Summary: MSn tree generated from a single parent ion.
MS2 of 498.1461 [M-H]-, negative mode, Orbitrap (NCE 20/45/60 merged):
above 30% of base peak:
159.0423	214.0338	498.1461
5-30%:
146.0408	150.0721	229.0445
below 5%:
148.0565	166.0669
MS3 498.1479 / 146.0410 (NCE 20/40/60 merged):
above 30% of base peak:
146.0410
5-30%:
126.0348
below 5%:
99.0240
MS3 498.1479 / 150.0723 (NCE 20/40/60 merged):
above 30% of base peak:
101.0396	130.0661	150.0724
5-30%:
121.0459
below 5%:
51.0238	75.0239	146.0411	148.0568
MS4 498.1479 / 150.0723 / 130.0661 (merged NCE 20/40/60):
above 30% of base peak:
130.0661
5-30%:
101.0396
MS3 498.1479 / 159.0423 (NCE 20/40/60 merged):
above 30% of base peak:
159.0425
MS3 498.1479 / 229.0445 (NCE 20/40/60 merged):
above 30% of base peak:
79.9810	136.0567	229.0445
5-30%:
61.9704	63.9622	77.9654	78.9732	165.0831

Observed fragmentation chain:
C23H24F4N3O3S-, minus C14H15F3N2O3S gives C9H9FN-, minus FH gives C9H8N-
C23H24F4N3O3S-, minus C15H18FN3O3S gives C8H6F3-
Q: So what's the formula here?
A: C23H25F4N3O3S
Q: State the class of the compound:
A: Amino acids, peptides, and analogues
Q: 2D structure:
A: FC(F)(F)c1cccc(CC(NS(=O)(=O)c2cc(F)c3c(c2)CCNC3)C(=O)N2CCCC2)c1
Q: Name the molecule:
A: PFI-2
